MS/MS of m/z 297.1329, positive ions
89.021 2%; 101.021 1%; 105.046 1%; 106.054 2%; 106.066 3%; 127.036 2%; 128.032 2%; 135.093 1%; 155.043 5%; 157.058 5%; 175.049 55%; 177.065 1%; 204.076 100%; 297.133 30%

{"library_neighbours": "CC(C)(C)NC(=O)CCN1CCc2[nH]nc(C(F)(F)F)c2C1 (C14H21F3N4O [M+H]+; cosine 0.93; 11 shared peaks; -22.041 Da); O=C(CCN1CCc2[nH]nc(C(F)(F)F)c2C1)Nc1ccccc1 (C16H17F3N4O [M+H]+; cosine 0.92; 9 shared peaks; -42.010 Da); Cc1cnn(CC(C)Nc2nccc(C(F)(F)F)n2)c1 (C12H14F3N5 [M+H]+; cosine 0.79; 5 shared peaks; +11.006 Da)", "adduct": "[M+H]+", "formula": "C14H15F3N4", "fragments": "204.076 C8H9F3N3+, 175.049 C7H6F3N2+, 157.058 C7H7F2N2+, 155.043 C7H5F2N2+", "groups": "tertiary amine; pyridine; pyrazole; trifluoromethyl", "smiles": "FC(F)(F)c1n[nH]c2c1CN(CCc1ccccn1)CC2", "instrument": "Bruker timsTOF Pro 2", "collision_energy": "stepped 20/40/60 eV", "ccs": "163.5"}
